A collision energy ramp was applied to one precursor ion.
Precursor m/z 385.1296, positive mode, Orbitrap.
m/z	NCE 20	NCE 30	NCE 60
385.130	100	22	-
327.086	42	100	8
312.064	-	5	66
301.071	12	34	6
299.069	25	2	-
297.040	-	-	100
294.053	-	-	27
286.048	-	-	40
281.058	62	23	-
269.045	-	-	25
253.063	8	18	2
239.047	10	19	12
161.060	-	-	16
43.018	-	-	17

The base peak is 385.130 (C21H21O7+) when the collision energy is low and 297.040 (C16H9O6+) when it is high.
adduct	[M+H]+
formula	C21H20O7
class	1-benzopyrans
smiles	COc1c2c(c(O)c3c(=O)c4c(OC)cccc4oc13)C1CCCC(C)(O2)O1
